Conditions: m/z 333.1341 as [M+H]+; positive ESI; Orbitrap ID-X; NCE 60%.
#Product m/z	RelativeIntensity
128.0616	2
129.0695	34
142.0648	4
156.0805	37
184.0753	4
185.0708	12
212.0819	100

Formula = C19H16N4O2
Groups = amide, benzene ring, pyridine, pyrazole
Smiles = Cc1ccc2ncc3c(=O)n(CC(=O)Nc4ccccc4)[nH]c3c2c1
Name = 2-{8-METHYL-3-OXO-2H,3H,5H-PYRAZOLO[4,3-C]QUINOLIN-2-YL}-N-PHENYLACETAMIDE
